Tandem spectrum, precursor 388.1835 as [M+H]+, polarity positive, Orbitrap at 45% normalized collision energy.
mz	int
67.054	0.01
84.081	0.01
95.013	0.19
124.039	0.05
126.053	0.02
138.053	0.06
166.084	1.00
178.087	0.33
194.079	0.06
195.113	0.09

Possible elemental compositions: C21H23F2N3O2 (+1.0 ppm), C18H24F3N3O3 (-1.9 ppm), C13H30FN5O3S2 (-3.1 ppm), C15H25F4N3O4 (-4.9 ppm); 43 CHNOPSFCl formulas within 5 ppm. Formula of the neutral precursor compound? C18H24F3N3O3. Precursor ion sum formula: C18H25F3N3O3+. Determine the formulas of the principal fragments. 195.113 C10H15N2O2+, 178.087 C10H12NO2+, 166.084 C7H11F3N+, 138.053 C5H7F3N+, 95.013 C5H3O2+. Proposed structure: FC(F)(F)CN1CCCC(C(=O)NC2CCN(C(=O)c3ccco3)CC2)C1.
